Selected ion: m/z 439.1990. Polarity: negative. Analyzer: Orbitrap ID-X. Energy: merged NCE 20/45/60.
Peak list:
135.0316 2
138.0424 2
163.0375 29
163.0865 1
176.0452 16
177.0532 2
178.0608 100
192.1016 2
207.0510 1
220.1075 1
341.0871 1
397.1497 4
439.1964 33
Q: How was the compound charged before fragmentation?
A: [M-H]-
Q: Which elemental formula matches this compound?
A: C23H28N4O5
Q: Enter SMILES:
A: CCCCOC(=O)c1ccc(NC(=O)c2cc3c(=O)n(C)c(=O)n(C)c3n2CCC)cc1
